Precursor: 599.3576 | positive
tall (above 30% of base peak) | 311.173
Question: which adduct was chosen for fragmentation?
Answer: [2M+Na]+
Question: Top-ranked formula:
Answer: C17H24N2O2
Question: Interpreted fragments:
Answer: 311.173 C17H24N2NaO2+
Question: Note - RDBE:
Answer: 7
Question: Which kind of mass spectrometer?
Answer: Bruker timsTOF Pro 2
Question: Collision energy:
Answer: 40 eV
Question: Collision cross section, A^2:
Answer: 256.6
